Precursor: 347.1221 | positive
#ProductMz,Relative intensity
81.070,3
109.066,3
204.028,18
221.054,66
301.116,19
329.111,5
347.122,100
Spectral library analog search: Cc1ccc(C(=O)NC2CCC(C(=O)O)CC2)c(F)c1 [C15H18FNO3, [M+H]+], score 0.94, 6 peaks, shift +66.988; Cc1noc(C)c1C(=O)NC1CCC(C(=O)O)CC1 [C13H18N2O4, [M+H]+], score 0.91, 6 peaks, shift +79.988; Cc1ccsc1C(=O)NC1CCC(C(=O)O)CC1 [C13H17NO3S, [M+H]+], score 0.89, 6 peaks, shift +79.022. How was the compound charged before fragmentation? [M+H]+. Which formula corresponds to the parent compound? C15H17F3N2O4. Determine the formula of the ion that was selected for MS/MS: C15H18F3N2O4+. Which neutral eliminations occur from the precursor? H2O (water) to 329.111; CH2O2 (formic acid (or H2O + CO)) to 301.116. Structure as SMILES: O=C(NC1CCC(C(=O)O)CC1)c1cccnc1OCC(F)(F)F. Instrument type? Bruker timsTOF Pro 2. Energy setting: 20 eV. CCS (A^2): 177.9.
